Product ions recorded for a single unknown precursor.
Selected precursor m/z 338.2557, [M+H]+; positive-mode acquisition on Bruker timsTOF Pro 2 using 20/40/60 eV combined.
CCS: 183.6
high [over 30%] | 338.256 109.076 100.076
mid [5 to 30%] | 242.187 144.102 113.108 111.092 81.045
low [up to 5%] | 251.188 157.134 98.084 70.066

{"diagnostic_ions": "100.076 = methylene-morpholinium", "formula": "C17H31N5O2", "smiles": "CCn1ccnc1CN1CCN(CC(O)CN2CCOCC2)CC1", "name": "1-{4-[(1-ethyl-1H-imidazol-2-yl)methyl]piperazin-1-yl}-3-(morpholin-4-yl)propan-2-ol"}
